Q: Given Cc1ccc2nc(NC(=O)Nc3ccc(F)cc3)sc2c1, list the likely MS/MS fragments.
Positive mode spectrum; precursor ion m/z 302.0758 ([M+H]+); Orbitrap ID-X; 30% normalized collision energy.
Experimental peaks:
62.018 (12), 165.048 (100), 191.027 (8)
